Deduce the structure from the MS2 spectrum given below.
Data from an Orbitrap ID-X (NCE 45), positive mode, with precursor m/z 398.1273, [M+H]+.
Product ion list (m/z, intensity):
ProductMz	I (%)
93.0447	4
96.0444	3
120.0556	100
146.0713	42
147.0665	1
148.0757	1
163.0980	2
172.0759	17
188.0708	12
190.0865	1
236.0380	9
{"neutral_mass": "397.1209", "precursor_ion": "C19H20N5O3S+", "fragments": "236.0380 C11H10NO3S+; 172.0759 C11H10NO+; 146.0713 C8H8N3+; 120.0556 C6H6N3+", "formula": "C19H19N5O3S", "rdbe": "13", "groups": "lactam; sulfonamide; benzene ring; pyridine", "smiles": "CC(NS(=O)(=O)c1cc2c3c(c1)CC(=O)N3CCC2)c1nnc2ccccn12"}
